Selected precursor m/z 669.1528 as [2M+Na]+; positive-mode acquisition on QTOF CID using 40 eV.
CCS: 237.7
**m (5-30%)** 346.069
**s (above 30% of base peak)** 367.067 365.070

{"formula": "C13H16F3NO3S", "precursor_ion": "C26H32F6N2NaO6S2+"}
